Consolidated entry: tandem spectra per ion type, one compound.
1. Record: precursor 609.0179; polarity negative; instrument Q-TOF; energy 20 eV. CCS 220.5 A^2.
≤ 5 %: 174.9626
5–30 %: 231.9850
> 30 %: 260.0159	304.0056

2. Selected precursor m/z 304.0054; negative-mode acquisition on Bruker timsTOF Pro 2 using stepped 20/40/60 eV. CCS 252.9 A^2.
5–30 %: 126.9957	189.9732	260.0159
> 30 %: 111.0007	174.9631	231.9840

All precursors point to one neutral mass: 305.0126 from 609.0179 as [2M-H]-; 305.0127 from 304.0054 as [M-H]-.
Give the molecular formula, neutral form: C11H12ClNO5S
Fragment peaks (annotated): from the [2M-H]- precursor, 304.0056 C11H11ClNO5S-; 260.0159 C10H11ClNO3S-; 231.9850 C8H7ClNO3S-; 174.9626 C6H4ClO2S-
Best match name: 2-chloro-4-{[2-(hydroxymethyl)azetidin-1-yl]sulfonyl}benzoic acid
Resolved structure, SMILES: O=C(O)c1ccc(S(=O)(=O)N2CCC2CO)cc1Cl
